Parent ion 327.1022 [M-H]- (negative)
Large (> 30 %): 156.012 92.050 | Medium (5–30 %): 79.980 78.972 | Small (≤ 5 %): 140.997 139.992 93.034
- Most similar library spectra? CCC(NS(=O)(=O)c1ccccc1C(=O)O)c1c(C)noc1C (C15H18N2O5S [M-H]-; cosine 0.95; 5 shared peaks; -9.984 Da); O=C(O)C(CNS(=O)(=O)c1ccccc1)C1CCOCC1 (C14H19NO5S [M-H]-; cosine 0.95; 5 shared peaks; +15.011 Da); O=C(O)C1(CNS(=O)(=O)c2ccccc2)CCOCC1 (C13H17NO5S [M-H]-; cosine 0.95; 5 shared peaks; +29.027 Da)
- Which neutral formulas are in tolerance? C14H20N2O5S (+0.6 ppm), C10H19F2N4O4P (-5.2 ppm), C16H22FO2PS (+9.9 ppm); 70 CHNOPSFCl formulas within 10 ppm
- Which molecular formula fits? C14H20N2O5S
- Give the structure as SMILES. CC(C)CC(CNC(=O)c1ccc(S(N)(=O)=O)cc1)C(=O)O
- MS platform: Bruker timsTOF Pro 2
- CE: 60 eV
- Collision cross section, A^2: 196.1
